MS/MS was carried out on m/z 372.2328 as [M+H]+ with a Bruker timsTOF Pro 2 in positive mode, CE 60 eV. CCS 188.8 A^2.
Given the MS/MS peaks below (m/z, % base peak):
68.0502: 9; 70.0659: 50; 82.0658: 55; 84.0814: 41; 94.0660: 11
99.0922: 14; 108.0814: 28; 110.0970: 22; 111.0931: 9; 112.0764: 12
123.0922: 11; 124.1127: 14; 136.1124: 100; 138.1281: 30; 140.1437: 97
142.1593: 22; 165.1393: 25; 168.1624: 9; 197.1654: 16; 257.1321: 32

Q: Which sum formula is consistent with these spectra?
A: C18H33N3O3S
Q: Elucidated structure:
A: N1(C2CCCN(CC(C)(C)C)C2=O)CCC(N2CCCS2(=O)=O)CC1
Q: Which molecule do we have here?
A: 2-[1'-(2,2-dimethylpropyl)-2'-oxo-[1,3'-bipiperidin]-4-yl]-1lambda6,2-thiazolidine-1,1-dione
